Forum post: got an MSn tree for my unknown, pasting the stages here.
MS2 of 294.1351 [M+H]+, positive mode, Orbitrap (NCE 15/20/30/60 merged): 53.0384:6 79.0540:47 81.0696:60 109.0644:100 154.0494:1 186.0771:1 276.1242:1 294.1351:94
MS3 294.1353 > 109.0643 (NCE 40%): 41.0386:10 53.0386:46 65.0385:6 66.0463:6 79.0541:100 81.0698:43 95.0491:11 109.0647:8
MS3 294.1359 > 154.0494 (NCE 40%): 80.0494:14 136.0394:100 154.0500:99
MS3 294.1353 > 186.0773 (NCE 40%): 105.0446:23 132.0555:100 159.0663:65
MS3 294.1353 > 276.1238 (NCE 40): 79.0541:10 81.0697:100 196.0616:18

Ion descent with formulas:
C16H16N5O+ -(C9H7N5)-> C7H9O+
C16H16N5O+ -(C7H8O)-> C9H8N5+
C16H16N5O+ -(H2O)-> C16H14N5+
formula: C16H15N5O
smiles: CC1=C(C(=O)Nc2cnn(-c3ncccc3C#N)c2)CCC1
